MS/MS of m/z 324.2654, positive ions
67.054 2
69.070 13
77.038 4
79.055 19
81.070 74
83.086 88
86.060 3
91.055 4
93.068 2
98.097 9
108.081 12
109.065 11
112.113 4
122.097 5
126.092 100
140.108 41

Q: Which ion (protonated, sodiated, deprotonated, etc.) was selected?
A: [M+H]+
Q: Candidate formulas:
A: C18H33N3O2 (+2.6 ppm), C13H34ClN7 (+5.3 ppm), C13H31F2N7 (-8.6 ppm); 7 CHNOPSFCl formulas within 10 ppm
Q: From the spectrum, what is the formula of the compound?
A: C18H33N3O2
Q: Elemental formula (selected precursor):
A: C18H34N3O2+
Q: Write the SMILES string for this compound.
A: CCC1CCCCC1CNC(=O)NC1CCC(C(=O)NC)CC1
Q: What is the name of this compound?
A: 4-({[(2-ethylcyclohexyl)methyl]carbamoyl}amino)-N-methylcyclohexane-1-carboxamide
Q: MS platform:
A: Bruker timsTOF Pro 2
Q: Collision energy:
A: 60 eV
Q: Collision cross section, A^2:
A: 188.4
